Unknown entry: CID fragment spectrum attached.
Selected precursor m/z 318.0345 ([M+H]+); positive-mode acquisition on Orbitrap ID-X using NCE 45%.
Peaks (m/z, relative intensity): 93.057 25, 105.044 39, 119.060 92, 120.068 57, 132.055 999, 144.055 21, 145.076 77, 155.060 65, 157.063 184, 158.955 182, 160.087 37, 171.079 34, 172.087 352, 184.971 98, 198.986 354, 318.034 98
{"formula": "C13H12BrN5", "smiles": "n1(CC2CN(c3ccnc(C#N)c3)C2)cc(Br)cn1"}
